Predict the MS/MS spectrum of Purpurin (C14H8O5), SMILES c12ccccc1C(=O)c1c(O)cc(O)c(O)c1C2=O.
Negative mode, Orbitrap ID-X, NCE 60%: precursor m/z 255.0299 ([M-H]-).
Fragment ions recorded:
121.029 / 100.0
147.045 / 70.5
171.045 / 66.6
226.026 / 37.4
227.034 / 98.3
